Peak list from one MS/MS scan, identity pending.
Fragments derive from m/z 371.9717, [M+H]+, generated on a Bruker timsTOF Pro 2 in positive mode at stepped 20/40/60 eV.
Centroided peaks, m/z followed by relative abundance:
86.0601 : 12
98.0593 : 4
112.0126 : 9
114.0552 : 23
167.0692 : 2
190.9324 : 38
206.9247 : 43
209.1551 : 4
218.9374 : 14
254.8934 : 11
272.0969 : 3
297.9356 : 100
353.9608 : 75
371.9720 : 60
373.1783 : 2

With [M+H]+ as the ion type, we get M = 371.9717 - 1.0073 = 370.9644.
Allowing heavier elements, C11H12BrF2NO4S fits at +1.6 ppm (RDBE 5).
Reading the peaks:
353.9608 C11H11BrF2NO3S+, loss of water (H2O)
297.9356 C8H7BrF2NO2S+, loss of C3H6O2 (methyl acetate or propionic acid)
254.8934 C6H2BrF2O2S+, loss of C5H11NO2
114.0552 C5H8NO2+, loss of C6H5BrF2O2S
86.0601 C4H8NO+, loss of C7H5BrF2O3S
Cleavage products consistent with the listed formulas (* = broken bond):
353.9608 *CC1CN(S(=O)(=O)c2cc(Br)c(F)cc2F)CCO1
254.8934 *S(=O)(=O)c1cc(Br)c(F)cc1F
114.0552 *N1CCOC(CO)C1
86.0601 *C1CN(*)CCO1
These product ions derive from O=S(=O)(c1cc(Br)c(F)cc1F)N1CCOC(CO)C1, molecular formula C11H12BrF2NO4S.
